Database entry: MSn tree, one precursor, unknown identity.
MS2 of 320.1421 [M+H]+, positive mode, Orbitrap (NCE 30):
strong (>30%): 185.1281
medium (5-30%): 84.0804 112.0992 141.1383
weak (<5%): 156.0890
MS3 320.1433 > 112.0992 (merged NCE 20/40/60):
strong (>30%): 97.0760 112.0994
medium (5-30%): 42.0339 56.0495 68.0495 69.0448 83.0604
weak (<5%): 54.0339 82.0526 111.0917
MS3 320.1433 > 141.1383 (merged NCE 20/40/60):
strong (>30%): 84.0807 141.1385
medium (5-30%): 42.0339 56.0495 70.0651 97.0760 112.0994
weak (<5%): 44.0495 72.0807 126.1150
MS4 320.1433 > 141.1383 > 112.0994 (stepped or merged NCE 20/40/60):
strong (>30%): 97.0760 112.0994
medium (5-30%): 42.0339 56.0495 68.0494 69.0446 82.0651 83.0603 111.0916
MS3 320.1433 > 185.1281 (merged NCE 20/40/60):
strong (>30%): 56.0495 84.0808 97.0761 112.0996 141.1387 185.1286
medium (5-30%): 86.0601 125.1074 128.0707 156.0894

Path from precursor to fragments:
C16H22N3O2S+ -(C10H10NO2S)-> C6H12N2+
C16H22N3O2S+ -(C8H5NO2S)-> C8H17N2+ -(C2H5)-> C6H12N2+
C16H22N3O2S+ -(C7H5NS)-> C9H17N2O2+
What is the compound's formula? C16H21N3O2S. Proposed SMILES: C(CC(=O)O)N1CCN(C(C)c2nc3ccccc3s2)CC1.
